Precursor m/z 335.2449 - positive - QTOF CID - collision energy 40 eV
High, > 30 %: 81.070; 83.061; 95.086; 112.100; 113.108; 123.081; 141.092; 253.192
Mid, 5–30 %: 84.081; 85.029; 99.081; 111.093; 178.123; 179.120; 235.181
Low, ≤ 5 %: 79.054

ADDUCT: [M+H]+
CANDIDATE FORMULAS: C18H30N4O2 (+2.2 ppm), C13H28F2N8 (-8.6 ppm), C16H29F3N4 (+9.5 ppm); 13 CHNOPSFCl formulas within 10 ppm
FORMULA: C18H30N4O2
PRECURSOR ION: C18H31N4O2+
FRAGMENTS: 253.192 C14H25N2O2+; 141.092 C8H13O2+; 123.081 C8H11O+; 113.108 C6H13N2+; 112.100 C6H12N2+; 95.086 C7H11+; 83.061 C4H7N2+; 81.070 C6H9+
SMILES: CCN1CCN(C(=O)CCC2CCC(C)O2)CC1c1nccn1C
